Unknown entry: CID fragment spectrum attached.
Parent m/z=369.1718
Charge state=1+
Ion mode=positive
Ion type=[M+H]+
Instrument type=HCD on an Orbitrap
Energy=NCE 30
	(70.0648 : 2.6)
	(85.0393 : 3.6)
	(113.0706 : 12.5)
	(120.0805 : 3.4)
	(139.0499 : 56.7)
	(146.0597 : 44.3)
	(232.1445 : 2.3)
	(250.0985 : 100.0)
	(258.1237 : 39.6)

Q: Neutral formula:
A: C20H21FN4O2
Q: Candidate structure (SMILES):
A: O=C(Nc1ccc(F)cc1)NC1CCN(C(=O)N2CCc3ccccc32)C1
